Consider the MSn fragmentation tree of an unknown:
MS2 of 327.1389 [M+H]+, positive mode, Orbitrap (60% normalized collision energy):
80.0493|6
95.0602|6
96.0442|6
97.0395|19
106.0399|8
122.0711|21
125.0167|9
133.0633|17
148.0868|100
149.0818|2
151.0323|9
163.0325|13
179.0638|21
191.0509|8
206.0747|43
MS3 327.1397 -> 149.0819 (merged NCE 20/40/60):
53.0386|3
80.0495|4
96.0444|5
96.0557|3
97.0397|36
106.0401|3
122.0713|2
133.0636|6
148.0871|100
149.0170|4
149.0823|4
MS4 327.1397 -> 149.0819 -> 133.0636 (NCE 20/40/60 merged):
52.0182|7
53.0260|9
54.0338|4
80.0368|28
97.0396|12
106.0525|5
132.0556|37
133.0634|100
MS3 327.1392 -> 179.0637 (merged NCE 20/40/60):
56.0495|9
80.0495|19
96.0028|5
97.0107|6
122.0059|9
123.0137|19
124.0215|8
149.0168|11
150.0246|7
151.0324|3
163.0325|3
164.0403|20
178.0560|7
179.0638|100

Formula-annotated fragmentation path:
C16H19N6S+ -(C9H10N2S)-> C7H9N4+ -(H2N)-> C7H7N3+
1. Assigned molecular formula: C16H18N6S
2. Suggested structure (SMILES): CCc1nc(N2CCN(c3ncccn3)CC2)c2ccsc2n1
